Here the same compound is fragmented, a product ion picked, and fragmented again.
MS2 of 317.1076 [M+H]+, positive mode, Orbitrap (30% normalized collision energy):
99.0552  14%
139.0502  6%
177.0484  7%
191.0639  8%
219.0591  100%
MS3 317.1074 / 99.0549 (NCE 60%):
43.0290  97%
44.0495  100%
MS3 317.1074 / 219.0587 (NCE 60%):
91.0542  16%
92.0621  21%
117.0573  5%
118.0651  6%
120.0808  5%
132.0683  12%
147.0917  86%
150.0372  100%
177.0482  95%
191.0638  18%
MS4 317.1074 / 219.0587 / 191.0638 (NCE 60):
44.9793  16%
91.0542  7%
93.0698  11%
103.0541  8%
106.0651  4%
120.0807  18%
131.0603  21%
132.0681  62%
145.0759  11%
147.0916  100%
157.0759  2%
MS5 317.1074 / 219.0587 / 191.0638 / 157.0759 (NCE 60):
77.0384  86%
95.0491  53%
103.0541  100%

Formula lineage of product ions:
C15H17N4O2S+, minus C11H10N2OS gives C4H7N2O+
C15H17N4O2S+, minus C4H6N2O gives C11H11N2OS+, minus CO gives C10H11N2S+, minus H2S gives C10H9N2+
1. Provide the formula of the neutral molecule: C15H16N4O2S
2. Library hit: 2-[(5,6-dimethyl-1H-benzimidazol-2-yl)sulfanyl]-N-(5-methyl-1,2-oxazol-3-yl)acetamide
3. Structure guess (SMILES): Cc1cc(NC(=O)CSc2nc3cc(C)c(C)cc3[nH]2)no1
